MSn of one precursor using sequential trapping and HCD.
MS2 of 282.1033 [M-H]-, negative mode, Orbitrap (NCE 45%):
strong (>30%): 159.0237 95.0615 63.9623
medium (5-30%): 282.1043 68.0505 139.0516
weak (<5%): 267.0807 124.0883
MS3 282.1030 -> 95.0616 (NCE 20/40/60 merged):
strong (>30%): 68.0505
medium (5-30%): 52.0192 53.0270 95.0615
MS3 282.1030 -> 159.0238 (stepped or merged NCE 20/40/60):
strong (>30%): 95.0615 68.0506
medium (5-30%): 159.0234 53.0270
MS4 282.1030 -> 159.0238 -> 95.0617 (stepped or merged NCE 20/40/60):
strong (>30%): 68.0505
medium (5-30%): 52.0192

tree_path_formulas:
C11H16N5O2S- -(C6H9N3O2S)-> C5H7N2-
C11H16N5O2S- -(C6H9N3)-> C5H7N2O2S- -(O2S)-> C5H7N2-
- Which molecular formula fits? C11H17N5O2S
- SMILES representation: CCc1nn(C)cc1NS(=O)(=O)c1c(C)cnn1C
